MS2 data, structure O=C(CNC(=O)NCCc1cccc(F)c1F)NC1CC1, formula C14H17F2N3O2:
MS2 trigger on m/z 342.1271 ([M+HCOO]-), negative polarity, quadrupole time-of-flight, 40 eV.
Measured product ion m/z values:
[95.0606, 2.0%]
[111.0565, 8.8%]
[113.0725, 100.0%]
[139.0513, 2.4%]
CCS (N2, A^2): 175.6
